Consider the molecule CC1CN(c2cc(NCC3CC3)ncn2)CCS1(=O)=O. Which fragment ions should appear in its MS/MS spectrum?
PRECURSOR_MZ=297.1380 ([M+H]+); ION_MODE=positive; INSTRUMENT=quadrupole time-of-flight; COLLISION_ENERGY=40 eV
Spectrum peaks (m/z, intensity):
strong (>30%): 243.093 179.132 255.093 191.128 [C10H15N4+] 123.066 [C5H7N4+] 136.075
medium (5-30%): 178.137 177.113 [C9H13N4+] 297.142 203.129 [C11H15N4+] 205.143 [C11H17N4+] 109.077 149.084 124.088 122.070 [C6H8N3+]
